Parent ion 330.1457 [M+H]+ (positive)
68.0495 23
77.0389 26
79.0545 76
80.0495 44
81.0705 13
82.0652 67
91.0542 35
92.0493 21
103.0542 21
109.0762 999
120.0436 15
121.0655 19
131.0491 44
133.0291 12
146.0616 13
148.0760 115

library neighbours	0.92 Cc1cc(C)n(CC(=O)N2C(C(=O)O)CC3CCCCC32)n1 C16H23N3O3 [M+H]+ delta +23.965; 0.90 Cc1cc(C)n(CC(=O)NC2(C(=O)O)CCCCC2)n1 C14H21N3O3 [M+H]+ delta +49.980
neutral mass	329.1376
candidate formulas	C20H18F3N (-2.2 ppm), C17H19N3O4 (+2.6 ppm), C14H23ClF3NO2 (+4.5 ppm), C11H20N7O3P (+5.8 ppm), C17H20ClN5 (-7.0 ppm); 47 CHNOPSFCl formulas within 10 ppm
formula	C17H19N3O4
smiles	C1COc2ccccc2C(C(=O)O)N1C(=O)Cn1nc(C)cc1C
instrument	Bruker timsTOF Pro 2
collision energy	60 eV
